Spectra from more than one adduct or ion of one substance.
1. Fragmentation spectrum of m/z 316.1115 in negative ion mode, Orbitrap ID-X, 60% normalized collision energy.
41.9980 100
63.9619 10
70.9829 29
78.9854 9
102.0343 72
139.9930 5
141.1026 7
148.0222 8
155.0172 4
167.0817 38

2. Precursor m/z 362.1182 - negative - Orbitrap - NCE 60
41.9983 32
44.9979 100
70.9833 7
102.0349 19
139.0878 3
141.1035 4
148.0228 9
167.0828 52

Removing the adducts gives 317.1188 from 316.1115 as [M-H]-, 317.1200 from 362.1182 as [M+HCOO]-.
{"formula": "C16H19N3O2S", "fragments": "from the [M+HCOO]- precursor, 167.0828 C8H11N2O2-, 148.0228 C8H6NS-, 141.1035 C7H13N2O-, 41.9983 CNO-", "smiles": "NC(=O)C1CCCCC1NC(=O)Cc1nsc2ccccc12"}
